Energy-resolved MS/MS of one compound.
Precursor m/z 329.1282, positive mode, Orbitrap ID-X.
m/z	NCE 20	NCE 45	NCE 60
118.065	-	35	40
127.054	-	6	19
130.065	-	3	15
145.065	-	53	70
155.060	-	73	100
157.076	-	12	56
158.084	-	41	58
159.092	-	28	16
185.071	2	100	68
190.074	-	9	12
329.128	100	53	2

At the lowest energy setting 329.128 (C21H17N2O2+) is the base peak; at the highest, 155.060 (C10H7N2+) is.
Question: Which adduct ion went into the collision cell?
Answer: [M+H]+
Question: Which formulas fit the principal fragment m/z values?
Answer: 185.071 C11H9N2O+, 159.092 C10H11N2+, 158.084 C10H10N2+, 157.076 C10H9N2+, 155.060 C10H7N2+, 145.065 C10H9O+, 127.054 C10H7+
Question: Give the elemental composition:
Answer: C21H16N2O2
Question: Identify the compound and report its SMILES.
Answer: Cc1c(C(=O)Oc2cccc3ccccc23)cnn1-c1ccccc1
